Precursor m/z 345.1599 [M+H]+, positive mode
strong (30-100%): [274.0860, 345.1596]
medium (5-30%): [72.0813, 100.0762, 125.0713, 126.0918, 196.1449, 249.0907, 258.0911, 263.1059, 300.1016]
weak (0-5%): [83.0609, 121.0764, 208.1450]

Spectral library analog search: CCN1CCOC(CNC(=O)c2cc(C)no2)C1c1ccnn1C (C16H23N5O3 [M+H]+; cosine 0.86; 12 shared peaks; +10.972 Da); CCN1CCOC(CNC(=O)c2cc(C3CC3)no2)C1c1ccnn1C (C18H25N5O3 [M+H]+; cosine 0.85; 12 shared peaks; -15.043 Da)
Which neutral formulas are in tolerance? C13H22FN6O2P (+0.1 ppm), C14H24N4O4S (+2.3 ppm), C10H23F2N6O3P (-3.2 ppm), C14H24F4N2OS (-5.6 ppm), C10H26FN6O2PS (-9.7 ppm); 62 CHNOPSFCl formulas within 10 ppm
Identify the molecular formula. C14H24N4O4S
Compound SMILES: CCN1CCOC(CNS(=O)(=O)C2COC2)C1c1ccnn1C
MS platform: Bruker timsTOF Pro 2
CE: 20 eV
CCS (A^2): 179.1
